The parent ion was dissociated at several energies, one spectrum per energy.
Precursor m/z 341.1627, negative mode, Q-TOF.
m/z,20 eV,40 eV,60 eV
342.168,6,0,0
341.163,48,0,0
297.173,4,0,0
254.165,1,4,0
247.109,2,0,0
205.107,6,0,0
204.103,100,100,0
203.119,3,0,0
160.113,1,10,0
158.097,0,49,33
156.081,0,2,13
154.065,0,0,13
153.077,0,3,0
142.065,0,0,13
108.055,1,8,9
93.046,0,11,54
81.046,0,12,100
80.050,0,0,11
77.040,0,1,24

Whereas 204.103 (C12H14NO2-) is the most intense fragment under gentle conditions, 81.046 (C4H5N2-) prevails under harsh ones.
1. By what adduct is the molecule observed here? [M-H]-
2. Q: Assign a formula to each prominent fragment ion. 204.103 C12H14NO2-; 160.113 C11H14N-; 158.097 C11H12N-; 156.081 C11H10N-; 142.065 C10H8N-; 93.046 C5H5N2-; 81.046 C4H5N2-; 80.050 C5H6N-
3. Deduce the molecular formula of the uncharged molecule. C18H22N4O3
4. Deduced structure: C(=O)(NCc1c[nH]nc1C)N1CCC(c2ccccc2C(=O)O)CC1
